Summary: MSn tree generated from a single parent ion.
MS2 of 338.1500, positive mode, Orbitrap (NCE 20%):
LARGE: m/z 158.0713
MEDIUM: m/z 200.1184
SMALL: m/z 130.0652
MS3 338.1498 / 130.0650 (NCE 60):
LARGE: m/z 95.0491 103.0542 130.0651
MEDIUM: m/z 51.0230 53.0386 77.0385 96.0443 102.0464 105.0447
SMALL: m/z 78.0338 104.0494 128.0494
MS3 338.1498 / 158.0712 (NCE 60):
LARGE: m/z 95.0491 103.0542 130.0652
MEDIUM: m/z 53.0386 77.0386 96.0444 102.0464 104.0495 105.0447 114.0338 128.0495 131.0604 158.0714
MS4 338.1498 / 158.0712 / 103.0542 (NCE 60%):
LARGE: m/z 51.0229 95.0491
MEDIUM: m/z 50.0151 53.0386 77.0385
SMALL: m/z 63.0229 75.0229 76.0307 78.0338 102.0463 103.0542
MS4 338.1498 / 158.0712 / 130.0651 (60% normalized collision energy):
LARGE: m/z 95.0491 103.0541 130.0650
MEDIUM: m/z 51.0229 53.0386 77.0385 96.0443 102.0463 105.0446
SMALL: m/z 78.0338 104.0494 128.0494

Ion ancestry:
C19H20N3O3+, minus C10H12O3 gives C9H8N3+, minus CHN3 gives C8H7+
C19H20N3O3+, minus C10H12O3 gives C9H8N3+, minus N2 gives C9H8N+
Adduct:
[M+H]+
From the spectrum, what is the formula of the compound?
C19H19N3O3
Annotation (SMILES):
CC(C)n1nccc1-c1ncccc1COc1cccc(O)c1C=O
Substance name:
Voxelotor
